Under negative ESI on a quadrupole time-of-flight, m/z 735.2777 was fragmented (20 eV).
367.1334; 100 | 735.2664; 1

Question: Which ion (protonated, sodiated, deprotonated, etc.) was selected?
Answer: [2M-H]-
Question: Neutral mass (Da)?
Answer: 368.1406
Question: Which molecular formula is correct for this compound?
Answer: C17H24N2O5S
Question: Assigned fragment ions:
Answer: 367.1334 C17H23N2O5S-
